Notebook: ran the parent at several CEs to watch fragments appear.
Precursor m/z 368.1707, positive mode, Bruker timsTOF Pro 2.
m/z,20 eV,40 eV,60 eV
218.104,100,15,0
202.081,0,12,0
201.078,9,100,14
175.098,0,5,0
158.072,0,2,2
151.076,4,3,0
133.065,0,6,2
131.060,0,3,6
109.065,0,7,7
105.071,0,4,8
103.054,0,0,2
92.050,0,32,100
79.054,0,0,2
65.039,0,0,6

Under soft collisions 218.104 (C10H12N5O+) leads; under hard collisions 92.050 (C6H6N+) leads.
Q: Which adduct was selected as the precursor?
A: [M+H]+
Q: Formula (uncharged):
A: C19H21N5O3
Q: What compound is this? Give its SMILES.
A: CC(CO)(NC(=O)Nc1ccn(Cc2ccccn2)n1)c1cccc(O)c1
